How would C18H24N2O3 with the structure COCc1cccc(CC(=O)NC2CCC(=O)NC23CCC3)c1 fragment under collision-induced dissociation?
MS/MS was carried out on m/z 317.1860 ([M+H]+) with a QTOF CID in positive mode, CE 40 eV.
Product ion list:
m/z: 131.050; Int: 1000 = C9H7O+
m/z: 138.092; Int: 746 = C8H12NO+
m/z: 105.071; Int: 638 = C8H9+
m/z: 148.076; Int: 480 = C9H10NO+
m/z: 136.077; Int: 338 = C8H10NO+
m/z: 120.082; Int: 228 = C8H10N+
m/z: 94.067; Int: 128 = C6H8N+
m/z: 285.161; Int: 104 = C17H21N2O2+
CCS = 167.4
